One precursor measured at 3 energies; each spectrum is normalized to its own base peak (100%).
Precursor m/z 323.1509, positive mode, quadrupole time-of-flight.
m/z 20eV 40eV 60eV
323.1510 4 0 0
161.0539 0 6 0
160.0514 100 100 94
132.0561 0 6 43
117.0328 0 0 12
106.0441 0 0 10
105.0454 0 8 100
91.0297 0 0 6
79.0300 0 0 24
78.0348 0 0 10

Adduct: [M+H]+
Which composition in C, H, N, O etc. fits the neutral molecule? C18H18N4O2
Annotated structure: Cc1nn2cccnc2c1C(=O)N1CCOC(c2ccccc2)C1
